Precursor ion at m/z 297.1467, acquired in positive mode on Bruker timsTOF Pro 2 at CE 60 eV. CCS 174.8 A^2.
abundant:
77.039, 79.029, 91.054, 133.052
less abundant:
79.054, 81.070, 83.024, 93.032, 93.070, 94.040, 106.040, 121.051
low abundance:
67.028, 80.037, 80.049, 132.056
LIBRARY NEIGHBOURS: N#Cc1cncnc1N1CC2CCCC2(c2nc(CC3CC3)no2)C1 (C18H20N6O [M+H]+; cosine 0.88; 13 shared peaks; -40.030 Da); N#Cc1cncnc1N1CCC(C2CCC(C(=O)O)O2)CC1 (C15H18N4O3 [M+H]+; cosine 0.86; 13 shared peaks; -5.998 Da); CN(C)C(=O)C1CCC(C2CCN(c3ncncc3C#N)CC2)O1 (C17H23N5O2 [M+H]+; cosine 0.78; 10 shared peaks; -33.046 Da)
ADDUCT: [M+H]+
FORMULA: C15H16N6O
GROUPS: nitrile; pyrrolidine; pyrimidine
SMILES: C12CCCC1(c1nc(C)no1)CN(c1ncncc1C#N)C2
